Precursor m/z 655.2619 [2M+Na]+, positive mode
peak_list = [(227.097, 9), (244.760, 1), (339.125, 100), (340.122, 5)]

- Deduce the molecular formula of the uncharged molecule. C16H20N4OS
- SMILES: Cc1ccsc1CN(C)Cc1nc(N)c2c(C)c(C)oc2n1
- Name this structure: 5,6-dimethyl-2-({methyl[(3-methylthiophen-2-yl)methyl]amino}methyl)furo[2,3-d]pyrimidin-4-amine
- Instrument: Bruker timsTOF Pro 2
- Collision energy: 60 eV
- CCS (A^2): 241.8
